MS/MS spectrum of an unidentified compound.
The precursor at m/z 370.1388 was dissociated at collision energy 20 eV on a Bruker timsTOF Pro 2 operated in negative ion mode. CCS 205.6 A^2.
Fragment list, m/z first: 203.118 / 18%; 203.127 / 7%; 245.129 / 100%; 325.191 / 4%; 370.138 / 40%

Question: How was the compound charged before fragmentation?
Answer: [M-H]-
Question: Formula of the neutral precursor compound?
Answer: C17H20F3N3O3
Question: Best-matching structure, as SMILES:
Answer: O=C(CC(=O)N1CCC(NC(=O)c2ccccc2)CC1)NCC(F)(F)F
